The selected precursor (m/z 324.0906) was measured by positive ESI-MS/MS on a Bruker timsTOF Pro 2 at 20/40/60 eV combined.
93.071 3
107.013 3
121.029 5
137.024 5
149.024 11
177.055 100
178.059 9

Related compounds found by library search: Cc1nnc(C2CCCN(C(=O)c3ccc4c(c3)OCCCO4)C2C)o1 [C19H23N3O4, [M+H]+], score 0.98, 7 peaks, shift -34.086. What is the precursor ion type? [M+H]+. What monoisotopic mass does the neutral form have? 323.0827. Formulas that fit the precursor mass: C14H15FN3O3P (-0.6 ppm), C7H19ClFN5O4S (+0.9 ppm), C15H17NO5S (+1.8 ppm); 65 CHNOPSFCl formulas within 10 ppm. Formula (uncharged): C15H17NO5S. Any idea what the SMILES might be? O=C(NC1(C(=O)O)CCSC1)c1ccc2c(c1)OCCCO2.
